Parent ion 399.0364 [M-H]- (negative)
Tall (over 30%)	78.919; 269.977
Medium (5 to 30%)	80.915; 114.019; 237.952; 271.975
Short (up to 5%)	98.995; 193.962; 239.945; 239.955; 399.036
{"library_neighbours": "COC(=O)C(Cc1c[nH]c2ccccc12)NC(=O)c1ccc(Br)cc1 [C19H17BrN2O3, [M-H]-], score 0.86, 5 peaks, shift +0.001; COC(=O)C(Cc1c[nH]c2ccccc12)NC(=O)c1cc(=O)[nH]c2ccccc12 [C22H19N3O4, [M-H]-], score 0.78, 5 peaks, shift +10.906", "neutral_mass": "400.0423", "formula": "C19H17BrN2O3", "diagnostic_ions": "78.919 = bromide", "groups": "ester; amide; methoxy; benzene ring; indole; aryl bromide", "smiles": "COC(=O)C(Cc1c[nH]c2ccccc12)NC(=O)c1ccccc1Br", "instrument": "Bruker timsTOF Pro 2", "collision_energy": "20 eV", "ccs": "182.2"}
